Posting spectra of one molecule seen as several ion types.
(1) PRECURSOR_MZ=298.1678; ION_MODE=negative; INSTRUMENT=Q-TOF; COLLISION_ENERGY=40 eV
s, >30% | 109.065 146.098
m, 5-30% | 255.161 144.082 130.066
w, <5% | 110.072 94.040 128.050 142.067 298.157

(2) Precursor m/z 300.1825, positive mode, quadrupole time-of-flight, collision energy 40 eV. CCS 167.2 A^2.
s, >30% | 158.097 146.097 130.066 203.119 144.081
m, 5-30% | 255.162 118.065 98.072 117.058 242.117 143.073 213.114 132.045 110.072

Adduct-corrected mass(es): 299.1751 from 298.1678 as [M-H]-, 299.1752 from 300.1825 as [M+H]+.
- Deduce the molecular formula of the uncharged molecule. C16H21N5O
- Fragment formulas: from the [M+H]+ precursor, 203.119 C12H15N2O+, 158.097 C11H12N+, 146.097 C10H12N+, 144.081 C10H10N+, 130.066 C9H8N+
- Resolved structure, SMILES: CCc1nc(CN2c3ccccc3C(C(N)=O)CC2C)n[nH]1
